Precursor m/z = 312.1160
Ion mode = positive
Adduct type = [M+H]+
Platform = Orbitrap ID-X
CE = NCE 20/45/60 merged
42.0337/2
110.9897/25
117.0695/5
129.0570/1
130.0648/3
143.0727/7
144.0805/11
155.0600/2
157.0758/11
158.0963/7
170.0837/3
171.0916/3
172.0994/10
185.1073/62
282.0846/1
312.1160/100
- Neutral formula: C17H17N3OS
- Library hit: N-{2-[4-(1-methyl-1H-pyrazol-5-yl)phenyl]ethyl}thiophene-3-carboxamide
- Give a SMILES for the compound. Cn1nccc1-c1ccc(CCNC(=O)c2ccsc2)cc1
